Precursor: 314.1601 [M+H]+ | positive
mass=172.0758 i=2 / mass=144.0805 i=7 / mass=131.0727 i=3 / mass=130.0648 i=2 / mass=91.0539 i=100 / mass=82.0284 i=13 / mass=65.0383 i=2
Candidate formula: C16H19N5O2. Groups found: amide, lactam, benzene ring. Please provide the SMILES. Cn1cc(C(=O)NCC2CC(=O)N(Cc3ccccc3)C2)nn1. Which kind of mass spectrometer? Orbitrap ID-X. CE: 60% (normalized).
